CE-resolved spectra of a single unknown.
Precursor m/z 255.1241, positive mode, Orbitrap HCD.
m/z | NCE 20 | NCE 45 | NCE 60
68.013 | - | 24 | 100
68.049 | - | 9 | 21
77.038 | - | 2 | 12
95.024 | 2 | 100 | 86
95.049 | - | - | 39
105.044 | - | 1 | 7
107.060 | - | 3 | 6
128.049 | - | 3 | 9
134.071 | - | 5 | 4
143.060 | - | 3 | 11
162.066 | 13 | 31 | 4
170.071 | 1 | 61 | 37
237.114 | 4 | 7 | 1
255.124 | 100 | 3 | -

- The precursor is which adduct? [M+H]+
- What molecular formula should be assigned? C14H14N4O
- Structural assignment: N(C(=O)c1cnc(C2CC2)nc1N)c1ccccc1
